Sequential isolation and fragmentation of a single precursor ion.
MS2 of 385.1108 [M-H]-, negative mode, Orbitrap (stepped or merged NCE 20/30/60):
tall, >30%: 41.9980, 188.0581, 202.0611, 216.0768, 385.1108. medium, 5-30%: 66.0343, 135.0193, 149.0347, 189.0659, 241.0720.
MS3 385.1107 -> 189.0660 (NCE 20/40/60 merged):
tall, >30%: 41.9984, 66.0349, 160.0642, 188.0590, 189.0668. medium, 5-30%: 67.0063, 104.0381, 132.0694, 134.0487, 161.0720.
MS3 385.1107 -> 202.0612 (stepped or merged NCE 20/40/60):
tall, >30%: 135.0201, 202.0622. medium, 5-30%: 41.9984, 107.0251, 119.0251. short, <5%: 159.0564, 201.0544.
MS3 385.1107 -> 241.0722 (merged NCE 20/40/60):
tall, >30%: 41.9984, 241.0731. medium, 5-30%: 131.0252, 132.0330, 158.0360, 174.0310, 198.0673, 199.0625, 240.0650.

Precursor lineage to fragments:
C19H15F2N4O3- -(C9H7F2NO)-> C10H8N3O2-
C19H15F2N4O3- -(C7H6F2O)-> C12H9N4O2-
{"formula": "C19H16F2N4O3", "smiles": "O=C(Cn1cc(-c2nc(C3CC3)no2)ccc1=O)NCc1ccc(F)cc1F"}
